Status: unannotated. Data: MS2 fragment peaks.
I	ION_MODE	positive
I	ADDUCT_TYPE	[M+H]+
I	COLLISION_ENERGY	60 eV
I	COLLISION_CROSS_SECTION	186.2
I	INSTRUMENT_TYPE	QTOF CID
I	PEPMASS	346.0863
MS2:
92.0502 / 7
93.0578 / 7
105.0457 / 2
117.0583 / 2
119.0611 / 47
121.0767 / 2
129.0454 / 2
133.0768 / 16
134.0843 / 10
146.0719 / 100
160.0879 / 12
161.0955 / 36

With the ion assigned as [M+H]+, the free molecule has mass 346.0863 - 1.0073 = 345.0790.
Candidates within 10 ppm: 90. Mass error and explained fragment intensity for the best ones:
C17H11N7S -1.9 ppm, 100%
C16H15N3O4S +2.0 ppm, 100%
C19H12ClN5 +2.6 ppm, 100%
C18H17Cl2N3 -2.7 ppm, 100%
Fragment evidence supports C16H15N3O4S and C17H11N7S equally; accepted formula C16H15N3O4S at +2.0 ppm with RDBE 11.
Given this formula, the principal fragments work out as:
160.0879 C9H10N3+, loss of C7H6O4S
146.0719 C8H8N3+, loss of C8H8O4S
133.0768 C8H9N2+, loss of C8H7NO4S
Substructure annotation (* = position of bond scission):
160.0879 *Nc1ccc2c(C)n(C)nc2c1
Record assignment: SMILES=Cc1c2ccc(NS(=O)(=O)c3ccc(C(=O)O)cc3)cc2nn1C; formula=C16H15N3O4S
